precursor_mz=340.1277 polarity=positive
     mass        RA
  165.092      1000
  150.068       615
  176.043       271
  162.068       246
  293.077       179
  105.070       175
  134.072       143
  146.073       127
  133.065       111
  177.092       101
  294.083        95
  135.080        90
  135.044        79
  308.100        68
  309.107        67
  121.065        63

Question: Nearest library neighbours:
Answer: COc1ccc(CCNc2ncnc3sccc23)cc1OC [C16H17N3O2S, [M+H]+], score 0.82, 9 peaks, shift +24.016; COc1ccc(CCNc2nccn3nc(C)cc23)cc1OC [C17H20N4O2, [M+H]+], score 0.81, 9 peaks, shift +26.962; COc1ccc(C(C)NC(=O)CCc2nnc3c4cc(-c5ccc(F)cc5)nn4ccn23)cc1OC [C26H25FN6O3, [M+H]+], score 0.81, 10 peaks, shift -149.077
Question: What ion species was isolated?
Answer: [M+H]+
Question: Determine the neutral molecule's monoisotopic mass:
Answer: 339.1195
Question: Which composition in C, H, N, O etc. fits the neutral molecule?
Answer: C16H16F3N3O2
Question: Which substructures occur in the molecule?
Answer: methoxy, benzene ring, pyrimidine, trifluoromethyl
Question: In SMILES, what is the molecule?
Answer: FC(F)(F)c1ccnc(N2CCc3cc(OC)c(OC)cc3C2)n1
Question: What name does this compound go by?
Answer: 6,7-dimethoxy-2-[4-(trifluoromethyl)pyrimidin-2-yl]-1,2,3,4-tetrahydroisoquinoline
Question: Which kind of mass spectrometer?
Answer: Bruker timsTOF Pro 2
Question: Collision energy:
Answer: 40 eV
Question: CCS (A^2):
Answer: 179.6
